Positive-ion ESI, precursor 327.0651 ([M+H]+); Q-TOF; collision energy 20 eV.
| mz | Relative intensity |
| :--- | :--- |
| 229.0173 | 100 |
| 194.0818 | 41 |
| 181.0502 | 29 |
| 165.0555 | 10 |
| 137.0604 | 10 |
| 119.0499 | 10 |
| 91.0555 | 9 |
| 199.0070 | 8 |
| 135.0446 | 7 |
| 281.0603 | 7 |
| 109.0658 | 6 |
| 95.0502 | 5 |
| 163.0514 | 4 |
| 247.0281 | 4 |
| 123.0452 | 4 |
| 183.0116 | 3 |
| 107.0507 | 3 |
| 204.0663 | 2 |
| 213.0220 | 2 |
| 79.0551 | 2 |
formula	C13H14N2O6S
name	2-{4-methoxy-3-[(5-methyl-1,2-oxazol-4-yl)sulfamoyl]phenyl}acetic acid
smiles	COc1ccc(CC(=O)O)cc1S(=O)(=O)Nc1cnoc1C
